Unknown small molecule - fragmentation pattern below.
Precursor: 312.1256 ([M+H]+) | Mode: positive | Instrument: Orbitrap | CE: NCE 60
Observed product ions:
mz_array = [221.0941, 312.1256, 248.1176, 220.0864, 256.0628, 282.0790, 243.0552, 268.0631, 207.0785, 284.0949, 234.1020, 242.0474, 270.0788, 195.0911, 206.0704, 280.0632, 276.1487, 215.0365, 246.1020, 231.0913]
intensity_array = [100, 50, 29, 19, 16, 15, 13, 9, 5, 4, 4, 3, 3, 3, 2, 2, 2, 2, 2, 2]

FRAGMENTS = 248.1176 C16H14N3+; 221.0941 C14H11N3+; 220.0864 C14H10N3+
FORMULA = C18H18ClN3
SMILES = CCC1CCc2nc(N)c(C#N)c(-c3ccccc3Cl)c2C1
